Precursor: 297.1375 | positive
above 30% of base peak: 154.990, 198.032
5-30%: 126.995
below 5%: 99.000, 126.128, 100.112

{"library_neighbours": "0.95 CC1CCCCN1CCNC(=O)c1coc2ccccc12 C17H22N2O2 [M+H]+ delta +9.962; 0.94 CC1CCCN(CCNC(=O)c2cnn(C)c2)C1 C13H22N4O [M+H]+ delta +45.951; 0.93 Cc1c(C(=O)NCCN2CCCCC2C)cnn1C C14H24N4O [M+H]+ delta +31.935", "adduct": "[M+H]+", "candidate_formulas": "C8H21ClN8S (+1.3 ppm), C12H24O6S (+2.9 ppm), C15H21ClN2O2 (+3.6 ppm), C16H16N4O2 (+9.8 ppm); 28 CHNOPSFCl formulas within 10 ppm", "formula": "C15H21ClN2O2", "fragments": "198.032 C9H9ClNO2+, 154.990 C7H4ClO2+, 126.995 C6H4ClO+", "rdbe": "6", "smiles": "Oc1ccc(Cl)c(C(=O)NCCN2CCCCCC2)c1", "name": "N-[2-(azepan-1-yl)ethyl]-2-chloro-5-hydroxybenzamide", "instrument": "Bruker timsTOF Pro 2", "collision_energy": "40 eV", "ccs": "170.1"}
